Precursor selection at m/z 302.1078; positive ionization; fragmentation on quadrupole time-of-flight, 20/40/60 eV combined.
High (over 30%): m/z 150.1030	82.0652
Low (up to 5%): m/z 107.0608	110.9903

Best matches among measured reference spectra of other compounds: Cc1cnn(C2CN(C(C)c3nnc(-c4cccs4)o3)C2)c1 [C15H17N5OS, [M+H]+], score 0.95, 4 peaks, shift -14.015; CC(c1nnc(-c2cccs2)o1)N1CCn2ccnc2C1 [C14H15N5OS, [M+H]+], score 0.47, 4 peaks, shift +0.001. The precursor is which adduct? [M+H]+. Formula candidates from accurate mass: C11H22ClFNO3P (-1.5 ppm), C14H15N5OS (+2.6 ppm), C16H13F2N3O (-7.1 ppm), C11H25ClNO2PS (-8.9 ppm); 37 CHNOPSFCl formulas within 10 ppm. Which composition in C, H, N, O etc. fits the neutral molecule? C14H15N5OS. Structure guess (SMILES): CC(c1nnc(-c2cccs2)o1)N1CC(n2cccn2)C1.
